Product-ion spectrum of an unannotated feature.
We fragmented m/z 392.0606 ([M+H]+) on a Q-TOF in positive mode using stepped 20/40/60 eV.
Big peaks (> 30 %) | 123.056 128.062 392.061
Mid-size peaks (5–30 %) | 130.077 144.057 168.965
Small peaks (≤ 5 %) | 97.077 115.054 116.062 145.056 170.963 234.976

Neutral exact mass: 391.0532. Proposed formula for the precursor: C17H19BrN3O3+. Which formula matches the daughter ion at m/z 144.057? C8H6N3+. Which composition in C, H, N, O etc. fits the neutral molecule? C17H18BrN3O3. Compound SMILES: Cc1cc(C(=O)N2CC(C(=O)O)C(c3ccc(Br)cc3)C2)n(C)n1.
